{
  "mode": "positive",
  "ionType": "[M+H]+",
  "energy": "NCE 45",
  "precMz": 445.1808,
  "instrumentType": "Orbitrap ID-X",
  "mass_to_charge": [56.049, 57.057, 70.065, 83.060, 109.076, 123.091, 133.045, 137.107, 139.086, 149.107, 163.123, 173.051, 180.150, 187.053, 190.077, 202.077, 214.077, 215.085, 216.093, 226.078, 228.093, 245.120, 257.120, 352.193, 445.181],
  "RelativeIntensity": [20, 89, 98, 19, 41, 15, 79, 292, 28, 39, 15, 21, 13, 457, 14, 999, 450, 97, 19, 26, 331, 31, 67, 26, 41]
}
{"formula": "C21H25FN6O2S", "smiles": "n1nc(N2CC(N(C)S(=O)(=O)c3c(C)nn(CC)c3C)C2)ccc1-c1ccc(F)cc1"}
